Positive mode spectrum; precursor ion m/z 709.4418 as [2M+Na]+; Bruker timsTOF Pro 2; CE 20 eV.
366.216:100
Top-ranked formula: C20H29N3O2
Any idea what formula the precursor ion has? C40H58N6NaO4+
What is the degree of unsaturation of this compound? 8
